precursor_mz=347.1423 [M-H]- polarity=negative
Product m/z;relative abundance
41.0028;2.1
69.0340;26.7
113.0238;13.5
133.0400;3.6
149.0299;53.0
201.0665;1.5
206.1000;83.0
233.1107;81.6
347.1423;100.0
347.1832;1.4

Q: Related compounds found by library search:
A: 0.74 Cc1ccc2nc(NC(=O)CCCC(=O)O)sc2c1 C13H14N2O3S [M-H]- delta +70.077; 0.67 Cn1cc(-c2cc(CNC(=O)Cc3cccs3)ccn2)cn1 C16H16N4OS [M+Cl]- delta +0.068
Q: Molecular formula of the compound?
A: C18H24N2O3S
Q: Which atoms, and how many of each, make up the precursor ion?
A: C18H23N2O3S-
Q: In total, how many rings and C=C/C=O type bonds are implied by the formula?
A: 8
Q: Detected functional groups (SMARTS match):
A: carboxylic acid; amide; nitrile; thiophene
Q: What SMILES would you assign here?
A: CC(C)(C)C1CCc2c(sc(NC(=O)CCCC(=O)O)c2C#N)C1
Q: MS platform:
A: Orbitrap ID-X
Q: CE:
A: NCE 20/30/45/60 merged
